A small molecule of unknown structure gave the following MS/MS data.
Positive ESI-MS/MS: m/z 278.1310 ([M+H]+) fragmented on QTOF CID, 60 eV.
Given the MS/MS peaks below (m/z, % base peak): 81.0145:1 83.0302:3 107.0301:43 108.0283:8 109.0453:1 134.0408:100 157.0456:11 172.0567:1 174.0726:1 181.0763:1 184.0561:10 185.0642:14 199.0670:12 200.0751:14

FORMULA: C14H16FN3O2
SMILES: COC1CC(C(N)=O)N(Cc2cc(F)ccc2C#N)C1
